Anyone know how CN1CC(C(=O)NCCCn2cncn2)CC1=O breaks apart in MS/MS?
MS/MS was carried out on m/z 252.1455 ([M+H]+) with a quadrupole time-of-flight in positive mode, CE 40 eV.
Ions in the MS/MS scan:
84.0450 (18, C4H6NO+), 98.0607 (6, C5H8NO+), 110.0718 (6, C5H8N3+), 112.0397 (43, C5H6NO2+), 112.0762 (13, C6H10NO+), 140.0710 (100, C7H10NO2+)
